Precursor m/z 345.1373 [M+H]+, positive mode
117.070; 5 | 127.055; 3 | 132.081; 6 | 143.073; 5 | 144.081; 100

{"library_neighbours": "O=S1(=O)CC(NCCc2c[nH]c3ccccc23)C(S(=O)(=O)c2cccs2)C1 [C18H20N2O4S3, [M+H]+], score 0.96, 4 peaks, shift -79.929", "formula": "C19H21ClN2O2", "smiles": "OC(CNCCc1c[nH]c2ccccc12)COc1ccc(Cl)cc1", "instrument": "Bruker timsTOF Pro 2", "collision_energy": "40 eV", "ccs": "179.1"}
